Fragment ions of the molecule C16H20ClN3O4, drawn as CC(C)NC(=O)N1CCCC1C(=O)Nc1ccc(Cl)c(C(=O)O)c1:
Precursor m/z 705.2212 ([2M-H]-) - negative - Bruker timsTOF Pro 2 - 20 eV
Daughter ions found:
170.001 3
267.054 9
352.107 100
Ion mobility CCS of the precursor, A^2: 255.6
